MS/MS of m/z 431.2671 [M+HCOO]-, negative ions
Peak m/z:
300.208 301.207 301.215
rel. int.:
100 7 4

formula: C22H34N4O2
precursor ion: C23H35N4O4-
smiles: Cc1ccccc1CN1CCC(NC(=O)C2CCCN2C(=O)NC(C)C)CC1
instrument: Bruker timsTOF Pro 2
collision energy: 40 eV
ccs: 211.6
